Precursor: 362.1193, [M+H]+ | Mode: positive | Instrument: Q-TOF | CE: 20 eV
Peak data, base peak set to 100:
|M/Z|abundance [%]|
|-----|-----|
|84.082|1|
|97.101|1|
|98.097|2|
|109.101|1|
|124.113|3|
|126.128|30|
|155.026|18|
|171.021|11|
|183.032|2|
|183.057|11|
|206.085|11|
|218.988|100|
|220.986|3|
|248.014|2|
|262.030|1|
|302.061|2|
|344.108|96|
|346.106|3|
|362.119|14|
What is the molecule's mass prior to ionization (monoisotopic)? 361.1115
Determine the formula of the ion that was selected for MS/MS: C16H25ClNO4S+
MS2 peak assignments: 344.108 C16H23ClNO3S+; 218.988 C8H8ClO3S+; 206.085 C8H16NO3S+; 155.026 C8H8ClO+; 126.128 C8H16N+
Composition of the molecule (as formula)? C16H24ClNO4S
How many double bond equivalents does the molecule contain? 5
Tentative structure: c1c(Cl)c(OC)cc(C)c1S(=O)(=O)N1CCC(C)CC1C(C)O
